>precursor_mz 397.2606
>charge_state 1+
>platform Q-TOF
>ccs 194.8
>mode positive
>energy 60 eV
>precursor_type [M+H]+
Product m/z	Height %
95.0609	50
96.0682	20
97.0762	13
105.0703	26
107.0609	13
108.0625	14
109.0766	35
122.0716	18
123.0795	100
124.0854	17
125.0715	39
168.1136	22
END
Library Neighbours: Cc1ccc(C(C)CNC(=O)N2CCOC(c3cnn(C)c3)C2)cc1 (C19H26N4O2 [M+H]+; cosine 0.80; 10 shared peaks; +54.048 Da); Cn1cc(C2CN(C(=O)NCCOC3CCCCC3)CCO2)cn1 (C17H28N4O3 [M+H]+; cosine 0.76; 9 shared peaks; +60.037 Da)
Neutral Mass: 396.2525
Formula: C23H32N4O2
Name: N-[2-(4-cyclohexylphenyl)ethyl]-2-(1-methyl-1H-pyrazol-4-yl)morpholine-4-carboxamide
Smiles: c1(CCNC(=O)N2CCOC(c3cnn(C)c3)C2)ccc(C2CCCCC2)cc1
